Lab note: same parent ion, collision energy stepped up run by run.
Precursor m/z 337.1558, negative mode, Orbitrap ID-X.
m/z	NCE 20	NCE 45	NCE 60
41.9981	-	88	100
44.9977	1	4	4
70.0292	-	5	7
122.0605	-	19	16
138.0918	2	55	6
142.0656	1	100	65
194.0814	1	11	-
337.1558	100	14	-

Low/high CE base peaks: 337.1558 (C20H21N2O3-) / 41.9981 (CNO-).
Adduct	[M-H]-
Fragments	194.0814 C10H12NO3-, 142.0656 C10H8N-, 138.0918 C8H12NO-, 122.0605 C7H8NO-, 41.9981 CNO-
Formula	C20H22N2O3
Smiles	O=C(O)C12CCC(C(=O)NCCc3cnc4ccccc4c3)(CC1)C2
